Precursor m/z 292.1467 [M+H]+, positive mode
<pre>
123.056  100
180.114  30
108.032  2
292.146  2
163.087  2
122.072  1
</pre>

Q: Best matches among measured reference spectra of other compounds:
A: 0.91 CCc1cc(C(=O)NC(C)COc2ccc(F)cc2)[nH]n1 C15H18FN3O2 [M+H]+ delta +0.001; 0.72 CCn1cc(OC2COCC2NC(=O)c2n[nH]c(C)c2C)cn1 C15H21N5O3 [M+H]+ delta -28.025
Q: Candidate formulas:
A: C14H23ClFNO2 (-2.4 ppm), C15H18FN3O2 (+3.8 ppm), C20H18FN (-10.0 ppm); 21 CHNOPSFCl formulas within 10 ppm
Q: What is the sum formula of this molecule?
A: C15H18FN3O2
Q: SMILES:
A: CCc1cc(C(=O)NCC(C)Oc2cccc(F)c2)[nH]n1
Q: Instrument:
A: Bruker timsTOF Pro 2
Q: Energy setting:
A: stepped 20/40/60 eV
Q: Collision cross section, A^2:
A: 171.2
